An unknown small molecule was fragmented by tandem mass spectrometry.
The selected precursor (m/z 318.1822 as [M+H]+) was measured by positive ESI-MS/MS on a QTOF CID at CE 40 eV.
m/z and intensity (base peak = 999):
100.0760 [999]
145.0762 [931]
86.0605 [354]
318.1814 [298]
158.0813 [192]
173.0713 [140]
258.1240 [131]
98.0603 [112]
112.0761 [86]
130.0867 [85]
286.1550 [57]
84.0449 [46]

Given [M+H]+, one obtains M = 318.1822 - 1.0073 = 317.1749 Da.
Searched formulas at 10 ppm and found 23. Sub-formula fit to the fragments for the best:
C14H24FN3O4 -0.5 ppm, 60%
C15H28NO4P -2.1 ppm, 60%
C16H28ClNO3 -2.7 ppm, 60%
C8H25FN7O3P +2.7 ppm, 86%
C17H23N3O3 +3.1 ppm, 100%
Most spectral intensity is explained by C17H23N3O3; it sits at +3.1 ppm with RDBE 8.
Candidate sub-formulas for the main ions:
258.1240 C14H16N3O2+, loss of C3H8O
173.0713 C10H9N2O+, loss of C7H15NO2
158.0813 C7H12NO3+, loss of C10H12N2
145.0762 C9H9N2+, loss of C8H15NO3
130.0867 C6H12NO2+, loss of C11H12N2O
112.0761 C6H10NO+, loss of C11H14N2O2
100.0760 C5H10NO+, loss of C12H14N2O2; methylene-morpholinium
98.0603 C5H8NO+, loss of C12H16N2O2
86.0605 C4H8NO+, loss of C13H16N2O2
Here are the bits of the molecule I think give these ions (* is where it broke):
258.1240 *C1COCCN1C(=O)Cn1cnc2ccc(C)cc21
173.0713 *C(=O)Cn1cnc2ccc(C)cc21
158.0813 *OCCC1COCCN1C(*)=O
145.0762 *Cn1cnc2ccc(C)cc21
The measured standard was 1-[3-(2-methoxyethyl)morpholin-4-yl]-2-(6-methyl-1H-1,3-benzodiazol-1-yl)ethan-1-one (C17H23N3O3), SMILES COCCC1COCCN1C(=O)Cn1cnc2ccc(C)cc21.
Mirror-image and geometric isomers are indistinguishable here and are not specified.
